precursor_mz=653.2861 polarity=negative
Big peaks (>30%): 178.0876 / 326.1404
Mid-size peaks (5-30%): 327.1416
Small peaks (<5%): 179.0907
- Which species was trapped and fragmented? [2M-H]-
- Molecule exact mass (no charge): 327.1471
- What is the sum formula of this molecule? C19H21NO4
- For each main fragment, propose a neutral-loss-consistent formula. 326.1404 C19H20NO4-, 178.0876 C10H12NO2-
- Index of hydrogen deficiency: 10
- Tentative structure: COc1ccc(C(C)C(=O)NCC(C(=O)O)c2ccccc2)cc1
- MS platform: Bruker timsTOF Pro 2
- CE: 20/40/60 eV combined
- Collision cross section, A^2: 250.9
